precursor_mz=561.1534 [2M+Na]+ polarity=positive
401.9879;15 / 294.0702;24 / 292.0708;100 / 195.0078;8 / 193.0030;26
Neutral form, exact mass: 269.0819. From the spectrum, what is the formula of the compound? C13H16ClNO3. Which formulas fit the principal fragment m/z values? 292.0708 C13H16ClNNaO3+. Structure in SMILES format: CCC(C(=O)O)N(C)C(=O)c1ccc(C)cc1Cl. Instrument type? Bruker timsTOF Pro 2. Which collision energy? 40 eV. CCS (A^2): 225.8.
